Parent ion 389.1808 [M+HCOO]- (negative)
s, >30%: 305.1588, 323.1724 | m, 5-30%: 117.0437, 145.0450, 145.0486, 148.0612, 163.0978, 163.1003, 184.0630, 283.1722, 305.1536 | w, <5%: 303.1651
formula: C16H23F3N4O
fragments: 305.1588 C16H19F2N4-; 163.0978 C8H11N4-
rdbe: 6
smiles: OC1(CNc2cc(N3CCCC3)ncn2)CCCC(C(F)(F)F)C1
instrument: Bruker timsTOF Pro 2
collision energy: 40 eV
ccs: 192.0
